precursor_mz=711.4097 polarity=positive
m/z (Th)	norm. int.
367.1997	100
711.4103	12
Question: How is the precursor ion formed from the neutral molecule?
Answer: [2M+Na]+
Question: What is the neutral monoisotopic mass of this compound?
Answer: 344.2100
Question: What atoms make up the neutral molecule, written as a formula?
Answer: C20H28N2O3
Question: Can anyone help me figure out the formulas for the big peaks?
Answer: 367.1997 C20H28N2NaO3+
Question: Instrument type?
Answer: Bruker timsTOF Pro 2
Question: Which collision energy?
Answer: 20 eV
Question: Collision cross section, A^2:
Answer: 264.4
